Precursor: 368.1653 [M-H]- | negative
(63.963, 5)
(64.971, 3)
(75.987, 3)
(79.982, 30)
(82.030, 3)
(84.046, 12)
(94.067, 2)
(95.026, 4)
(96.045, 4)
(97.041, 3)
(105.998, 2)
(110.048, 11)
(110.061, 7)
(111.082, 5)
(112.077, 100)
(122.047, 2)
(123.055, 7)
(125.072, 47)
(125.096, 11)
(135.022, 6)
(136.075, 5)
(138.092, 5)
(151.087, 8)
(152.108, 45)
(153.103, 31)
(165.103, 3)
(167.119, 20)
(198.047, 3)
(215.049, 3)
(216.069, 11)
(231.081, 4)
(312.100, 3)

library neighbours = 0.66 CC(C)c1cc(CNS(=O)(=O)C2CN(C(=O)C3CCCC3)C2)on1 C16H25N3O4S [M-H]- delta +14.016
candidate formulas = C17H27N3O4S (+0.9 ppm), C10H24F5N7S (-2.2 ppm), C10H21F6N7O (+3.8 ppm), C18H28NO5P (+5.6 ppm); 60 CHNOPSFCl formulas within 10 ppm
formula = C17H27N3O4S
groups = amide; lactam; sulfonamide
smiles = N(C1CCC(=O)NC12CCC2)S(=O)(=O)C1CN(C(=O)C2CCCC2)C1
instrument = Bruker timsTOF Pro 2
collision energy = 60 eV
ccs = 191.9
